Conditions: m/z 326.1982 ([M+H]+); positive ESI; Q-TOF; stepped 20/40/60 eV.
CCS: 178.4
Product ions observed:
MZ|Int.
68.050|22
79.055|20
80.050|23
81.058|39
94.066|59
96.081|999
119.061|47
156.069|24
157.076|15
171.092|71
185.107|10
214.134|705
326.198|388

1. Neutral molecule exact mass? 325.1903
2. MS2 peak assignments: 214.134 C13H16N3+; 171.092 C11H11N2+; 96.081 C6H10N+
3. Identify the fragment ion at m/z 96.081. C6H10N+
4. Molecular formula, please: C18H23N5O
5. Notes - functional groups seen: tertiary amine, benzene ring, piperidine, imidazole
6. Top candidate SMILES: CCCc1noc(CN2CCC(c3nc4ccccc4[nH]3)CC2)n1
